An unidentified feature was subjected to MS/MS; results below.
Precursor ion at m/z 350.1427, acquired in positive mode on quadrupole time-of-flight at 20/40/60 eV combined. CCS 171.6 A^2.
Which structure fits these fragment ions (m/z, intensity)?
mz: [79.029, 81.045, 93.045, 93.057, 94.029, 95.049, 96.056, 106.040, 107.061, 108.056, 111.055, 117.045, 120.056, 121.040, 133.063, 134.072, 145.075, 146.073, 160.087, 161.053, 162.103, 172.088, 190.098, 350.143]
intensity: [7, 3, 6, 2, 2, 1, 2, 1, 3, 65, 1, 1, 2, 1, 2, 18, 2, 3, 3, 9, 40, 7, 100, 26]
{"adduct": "[M+H]+", "formula": "C16H17F2N5O2", "smiles": "O=C(Nc1ncccc1OC(F)F)C1CCN(c2cnccn2)CC1"}
